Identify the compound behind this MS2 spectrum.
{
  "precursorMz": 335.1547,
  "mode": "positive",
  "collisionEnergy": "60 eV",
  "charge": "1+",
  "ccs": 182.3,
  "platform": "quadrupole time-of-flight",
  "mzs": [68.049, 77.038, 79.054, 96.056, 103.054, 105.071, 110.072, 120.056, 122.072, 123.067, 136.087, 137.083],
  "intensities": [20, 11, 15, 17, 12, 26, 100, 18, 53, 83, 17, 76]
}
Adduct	[M+H]+
Formula	C16H22N4O2S
Smiles	CCc1cccc(S(=O)(=O)NCc2nnc(C3CCC3)n2C)c1
